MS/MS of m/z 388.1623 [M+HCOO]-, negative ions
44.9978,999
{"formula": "C17H21N5O3", "precursor_ion": "C18H22N5O5-", "groups": "amide, urea, benzene ring, piperidine", "smiles": "Cc1noc(C2CCN(C(=O)c3ccc(CNC(N)=O)cc3)CC2)n1", "instrument": "Orbitrap ID-X", "collision_energy": "NCE 15%"}
